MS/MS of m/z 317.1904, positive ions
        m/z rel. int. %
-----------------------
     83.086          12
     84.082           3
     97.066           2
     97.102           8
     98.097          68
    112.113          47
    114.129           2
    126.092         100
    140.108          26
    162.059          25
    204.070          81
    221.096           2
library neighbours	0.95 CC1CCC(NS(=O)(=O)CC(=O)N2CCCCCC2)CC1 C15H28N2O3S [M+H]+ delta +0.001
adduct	[M+H]+
formula	C15H28N2O3S
precursor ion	C15H29N2O3S+
smiles	CC1CCC(NS(=O)(=O)CC(=O)N2CCC(C)CC2)CC1
instrument	Bruker timsTOF Pro 2
collision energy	40 eV
ccs	177.6
